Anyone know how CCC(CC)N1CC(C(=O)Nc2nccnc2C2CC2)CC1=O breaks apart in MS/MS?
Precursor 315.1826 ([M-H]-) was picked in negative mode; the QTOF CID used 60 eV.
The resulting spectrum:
[116.0283 = 3%, 118.0416 = 100% C6H4N3-, 131.0506 = 4%, 132.0567 = 50% C7H6N3-, 133.0705 = 5%, 134.0733 = 6% C7H8N3-, 172.0613 = 2%]
